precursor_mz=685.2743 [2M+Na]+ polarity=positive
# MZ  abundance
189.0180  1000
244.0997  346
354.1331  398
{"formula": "C18H21NO5", "smiles": "Cc1coc(CC(=O)O)c1C(=O)N(C)c1ccc(OC(C)C)cc1", "instrument": "Bruker timsTOF Pro 2", "collision_energy": "60 eV", "ccs": "272.4"}
